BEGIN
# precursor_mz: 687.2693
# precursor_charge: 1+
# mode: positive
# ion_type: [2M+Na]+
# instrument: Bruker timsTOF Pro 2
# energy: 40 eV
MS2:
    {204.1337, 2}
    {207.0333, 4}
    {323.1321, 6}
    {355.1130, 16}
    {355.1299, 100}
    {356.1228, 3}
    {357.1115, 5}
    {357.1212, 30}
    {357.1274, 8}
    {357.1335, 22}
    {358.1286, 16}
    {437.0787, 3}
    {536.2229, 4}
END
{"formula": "C17H21ClN4O", "fragments": "355.1299 C17H21ClN4NaO+", "rdbe": "9", "smiles": "Cc1nn(C)c(C)c1C(=O)NC1CCN(c2ccc(Cl)cc2)C1"}
